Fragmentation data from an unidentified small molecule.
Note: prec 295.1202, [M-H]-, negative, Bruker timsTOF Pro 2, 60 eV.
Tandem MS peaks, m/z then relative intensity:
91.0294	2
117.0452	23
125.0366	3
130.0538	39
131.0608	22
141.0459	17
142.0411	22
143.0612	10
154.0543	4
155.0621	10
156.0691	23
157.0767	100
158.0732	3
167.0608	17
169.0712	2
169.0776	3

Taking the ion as [M-H]-, the neutral mass is 295.1202 + 1.0073 = 296.1275 Da.
Taking C16H16N4O2 from the 30 candidates at 10 ppm (+0.5 ppm error, RDBE 11).
Observed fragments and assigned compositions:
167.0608 C11H7N2-, loss of C5H8N2O2
157.0767 C10H9N2-, loss of C6H6N2O2
156.0691 C10H8N2-, loss of C6H7N2O2
142.0411 C8H4N3-, loss of C8H11NO2
131.0608 C8H7N2-, loss of C8H8N2O2
130.0538 C8H6N2-, loss of C8H9N2O2
117.0452 C7H5N2-, loss of C9H10N2O2
Candidate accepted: Cc1cc(C(=O)N2CCCC2c2nc3ccccc3[nH]2)on1, C16H16N4O2.
